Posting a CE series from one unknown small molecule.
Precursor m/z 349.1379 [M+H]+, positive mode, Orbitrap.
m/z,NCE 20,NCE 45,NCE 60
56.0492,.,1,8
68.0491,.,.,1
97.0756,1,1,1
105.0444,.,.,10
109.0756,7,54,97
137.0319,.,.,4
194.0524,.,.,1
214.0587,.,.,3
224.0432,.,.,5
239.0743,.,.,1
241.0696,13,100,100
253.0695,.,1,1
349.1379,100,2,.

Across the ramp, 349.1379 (C16H16F3N6+) is the base peak at the low end and 241.0696 (C10H8F3N4+) at the high end.
What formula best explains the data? C16H15F3N6. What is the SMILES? Cc1c(CNc2cc(C(F)(F)F)nc(-c3cccnc3)n2)cnn1C.
